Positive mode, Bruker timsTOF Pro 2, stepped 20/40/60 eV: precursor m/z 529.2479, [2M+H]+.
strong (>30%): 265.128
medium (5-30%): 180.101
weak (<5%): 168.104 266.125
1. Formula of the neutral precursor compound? C10H15F3N4O
2. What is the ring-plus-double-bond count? 4
